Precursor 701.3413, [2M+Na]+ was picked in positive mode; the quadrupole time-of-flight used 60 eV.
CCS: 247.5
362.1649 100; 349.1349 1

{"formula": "C17H23F2N3O2", "fragments": "362.1649 C17H23F2N3NaO2+", "rdbe": "7"}
